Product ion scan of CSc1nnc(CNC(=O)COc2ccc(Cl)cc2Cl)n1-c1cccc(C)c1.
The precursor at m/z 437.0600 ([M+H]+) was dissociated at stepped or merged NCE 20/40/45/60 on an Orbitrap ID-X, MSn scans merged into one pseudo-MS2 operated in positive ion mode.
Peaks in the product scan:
91.0542 139 C7H7+
105.0699 111
118.0651 107
132.0683 99
145.0760 220
163.0325 135
176.0403 162
188.0278 123 C9H6N3S+
191.0637 307
202.0435 146 C10H8N3S+
203.0513 249
204.0591 207 C10H10N3S+
206.0747 225 C10H12N3S+
218.0747 999 C11H12N3S+
233.0856 889 C11H13N4S+
437.0594 220 C19H19Cl2N4O2S+
